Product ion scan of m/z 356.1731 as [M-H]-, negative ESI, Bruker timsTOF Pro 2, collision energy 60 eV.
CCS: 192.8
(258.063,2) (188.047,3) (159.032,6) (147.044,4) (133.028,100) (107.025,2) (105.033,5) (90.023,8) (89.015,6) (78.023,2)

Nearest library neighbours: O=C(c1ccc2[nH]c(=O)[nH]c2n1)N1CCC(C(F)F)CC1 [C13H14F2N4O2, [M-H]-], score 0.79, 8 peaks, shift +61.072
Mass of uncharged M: 357.1801
Formulas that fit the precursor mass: C18H23N5O3 (+0.8 ppm), C18H31NO2S2 (+2.1 ppm), C14H27F3N3O2P (+3.0 ppm); 45 CHNOPSFCl formulas within 10 ppm
Suggest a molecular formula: C18H23N5O3
Detected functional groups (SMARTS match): amide; lactam; pyridine; piperazine; imidazole
SMILES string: O=C1NCCN(C(=O)c2ccc3[nH]c(=O)[nH]c3n2)C1CC1CCCCC1
Substance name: 3-(cyclohexylmethyl)-4-{2-oxo-1H,2H,3H-imidazo[4,5-b]pyridine-5-carbonyl}piperazin-2-one
